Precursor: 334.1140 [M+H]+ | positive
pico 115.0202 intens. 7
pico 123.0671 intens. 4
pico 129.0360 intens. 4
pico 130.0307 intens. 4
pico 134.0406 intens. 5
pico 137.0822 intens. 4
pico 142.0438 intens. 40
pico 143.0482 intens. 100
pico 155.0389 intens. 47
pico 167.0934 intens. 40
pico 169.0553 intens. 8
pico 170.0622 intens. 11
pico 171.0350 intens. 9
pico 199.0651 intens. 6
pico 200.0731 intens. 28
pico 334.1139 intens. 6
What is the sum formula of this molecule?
C15H16FN5OS
Formula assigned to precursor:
C15H17FN5OS+
Peak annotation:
200.0731 C7H12N4OS+, 199.0651 C7H11N4OS+, 167.0934 C7H11N4O+, 155.0389 C5H7N4S+, 134.0406 C8H5FN+
What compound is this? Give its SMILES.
Cn1c(SCc2cc(C#N)ccc2F)nnc1N1CCOCC1
MS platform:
Bruker timsTOF Pro 2
Which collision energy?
40 eV
CCS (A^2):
173.4
